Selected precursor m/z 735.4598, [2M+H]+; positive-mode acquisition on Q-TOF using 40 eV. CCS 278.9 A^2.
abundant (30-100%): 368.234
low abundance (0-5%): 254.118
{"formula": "C22H29N3O2", "fragments": "368.234 C22H30N3O2+; 254.118 C16H16NO2+", "smiles": "CNCC1CCN(C(=O)c2ccc(Oc3ccc(C(C)(C)C)cc3)nc2)C1"}
